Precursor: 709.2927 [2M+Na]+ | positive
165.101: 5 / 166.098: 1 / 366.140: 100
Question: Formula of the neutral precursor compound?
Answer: C16H20F3N3O2
Question: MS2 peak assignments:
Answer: 165.101 C7H14N2NaO+
Question: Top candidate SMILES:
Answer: CC(=O)N1CCCN(C(=O)NCCc2cc(F)c(F)c(F)c2)CC1
Question: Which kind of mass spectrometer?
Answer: Bruker timsTOF Pro 2
Question: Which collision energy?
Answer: 60 eV
Question: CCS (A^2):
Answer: 246.8
